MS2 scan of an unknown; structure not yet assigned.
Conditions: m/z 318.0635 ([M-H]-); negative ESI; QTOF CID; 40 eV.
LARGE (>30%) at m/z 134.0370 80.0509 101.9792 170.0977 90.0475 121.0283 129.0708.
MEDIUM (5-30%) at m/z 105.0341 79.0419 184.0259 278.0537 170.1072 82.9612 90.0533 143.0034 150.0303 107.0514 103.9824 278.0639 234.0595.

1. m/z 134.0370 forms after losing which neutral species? C5H8F2NO2S
2. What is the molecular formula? C13H15F2NO4S
3. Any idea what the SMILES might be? CC1(NS(=O)(=O)Cc2ccc(C(=O)O)cc2)CC(F)(F)C1
4. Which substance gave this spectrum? 4-{[(3,3-difluoro-1-methylcyclobutyl)sulfamoyl]methyl}benzoic acid
